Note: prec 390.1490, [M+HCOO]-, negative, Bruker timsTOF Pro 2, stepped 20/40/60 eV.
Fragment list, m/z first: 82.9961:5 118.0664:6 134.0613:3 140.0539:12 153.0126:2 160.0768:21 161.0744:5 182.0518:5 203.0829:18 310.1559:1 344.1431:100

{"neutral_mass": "345.1511", "formula": "C18H23N3O2S", "precursor_ion": "C19H24N3O4S-", "neutral_losses": "CH2O2 (formic acid from the adduct) to 344.1431", "smiles": "CCN(Cc1cccs1)C(=O)NC(C)c1cccc(NC(C)=O)c1"}
